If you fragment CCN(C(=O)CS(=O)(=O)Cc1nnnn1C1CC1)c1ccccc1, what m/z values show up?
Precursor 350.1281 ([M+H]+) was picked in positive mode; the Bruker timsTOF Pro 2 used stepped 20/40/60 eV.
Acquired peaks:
77.0390 34 C6H5+
92.0546 34
93.0579 42 C6H7N+
95.0611 85
106.0660 21 C7H8N+
120.0452 100 C7H6NO+
122.0974 49 C8H12N+
148.0767 96 C9H10NO+
176.1077 16
229.0393 42
267.0803 30
350.1286 58 C15H20N5O3S+
CCS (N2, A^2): 176.8
